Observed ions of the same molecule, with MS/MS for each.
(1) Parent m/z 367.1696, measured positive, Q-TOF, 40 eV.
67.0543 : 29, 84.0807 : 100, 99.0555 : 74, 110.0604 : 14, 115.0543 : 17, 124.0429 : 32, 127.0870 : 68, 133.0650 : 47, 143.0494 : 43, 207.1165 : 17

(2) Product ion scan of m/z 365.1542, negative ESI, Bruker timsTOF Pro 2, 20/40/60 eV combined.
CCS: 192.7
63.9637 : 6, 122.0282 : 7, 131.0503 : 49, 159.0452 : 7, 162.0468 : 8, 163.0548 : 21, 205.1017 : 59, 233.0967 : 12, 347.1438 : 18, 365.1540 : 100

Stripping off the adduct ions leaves 366.1623 from 367.1696 as [M+H]+; 366.1615 from 365.1542 as [M-H]-.
formula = C18H26N2O4S
fragments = from the [M+H]+ precursor, 143.0494 C10H7O+; 133.0650 C9H9O+; 127.0870 C6H11N2O+; 124.0429 C3H10NO2S+; 84.0807 C5H10N+
name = N-[1-(2-hydroxy-2,3-dihydro-1H-indene-2-carbonyl)piperidin-4-yl]propane-1-sulfonamide
smiles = CCCS(=O)(=O)NC1CCN(C(=O)C2(O)Cc3ccccc3C2)CC1
